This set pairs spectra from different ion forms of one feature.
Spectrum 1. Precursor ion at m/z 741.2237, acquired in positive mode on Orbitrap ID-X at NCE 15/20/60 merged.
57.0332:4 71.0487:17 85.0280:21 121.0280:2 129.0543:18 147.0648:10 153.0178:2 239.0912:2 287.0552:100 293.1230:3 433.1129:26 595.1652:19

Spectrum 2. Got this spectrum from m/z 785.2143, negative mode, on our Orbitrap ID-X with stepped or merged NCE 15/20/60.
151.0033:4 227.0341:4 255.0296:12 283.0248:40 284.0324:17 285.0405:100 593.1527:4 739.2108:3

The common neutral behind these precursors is 740.2164 from 741.2237 as [M+H]+; 740.2161 from 785.2143 as [M+HCOO]-.
Q: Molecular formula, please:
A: C33H40O19
Q: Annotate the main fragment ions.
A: from the [M+H]+ precursor, 595.1652 C27H31O15+; 433.1129 C21H21O10+; 287.0552 C15H11O6+; 129.0543 C6H9O3+; 85.0280 C4H5O2+
Q: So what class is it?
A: Phenylpropanoids and polyketides > Flavonoids
Q: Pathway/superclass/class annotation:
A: Shikimates and Phenylpropanoids / Flavonoids / Flavonols
Q: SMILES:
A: O(c1c(-c2ccc(O)cc2)oc2cc(OC3OC(C)C(O)C(O)C3OC3OC(CO)C(O)C(O)C3O)cc(O)c2c1=O)C1OC(C)C(O)C(O)C1O
Q: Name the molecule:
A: Grosvenorine
